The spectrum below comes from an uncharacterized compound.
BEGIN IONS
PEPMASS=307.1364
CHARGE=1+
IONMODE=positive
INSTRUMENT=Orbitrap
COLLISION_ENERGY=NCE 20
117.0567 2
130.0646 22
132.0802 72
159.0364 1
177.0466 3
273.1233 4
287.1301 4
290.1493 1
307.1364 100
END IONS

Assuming [M+H]+, subtracting the adduct gives 307.1364 - 1.0073 = 306.1291 Da for the neutral.
Mass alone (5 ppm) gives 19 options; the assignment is C15H16F2N4O, error -0.3 ppm, RDBE 9.
Explaining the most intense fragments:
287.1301 C15H16FN4O+, loss of hydrogen fluoride (FH)
132.0802 C9H10N+, loss of C6H7F2N3O
130.0646 C9H8N+, loss of C6H9F2N3O
Suggested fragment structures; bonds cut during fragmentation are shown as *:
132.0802 *C(c1cccnc1)C1CC1
130.0646 *C(c1cccnc1)C1CC1
Pretty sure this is Cn1nc(C(=O)NC(c2cccnc2)C2CC2)cc1C(F)F - formula checks out as C15H16F2N4O.
